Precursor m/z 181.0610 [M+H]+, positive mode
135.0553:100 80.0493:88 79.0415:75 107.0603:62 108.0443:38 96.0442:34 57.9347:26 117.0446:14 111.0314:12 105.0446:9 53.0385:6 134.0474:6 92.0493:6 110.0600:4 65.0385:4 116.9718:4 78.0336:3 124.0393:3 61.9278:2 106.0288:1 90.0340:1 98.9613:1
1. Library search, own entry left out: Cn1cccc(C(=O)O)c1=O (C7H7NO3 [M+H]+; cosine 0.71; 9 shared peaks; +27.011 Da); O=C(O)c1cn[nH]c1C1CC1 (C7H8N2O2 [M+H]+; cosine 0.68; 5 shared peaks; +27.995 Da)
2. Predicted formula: C8H8N2O3
3. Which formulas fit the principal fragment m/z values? 135.0553 C7H7N2O+, 108.0443 C6H6NO+, 107.0603 C6H7N2+, 80.0493 C5H6N+, 79.0415 C5H5N+
4. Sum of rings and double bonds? 6
5. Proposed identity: Nicotinuric acid
6. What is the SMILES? O=C(O)CNC(=O)c1cccnc1
7. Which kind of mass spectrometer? Orbitrap ID-X
8. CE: NCE 60
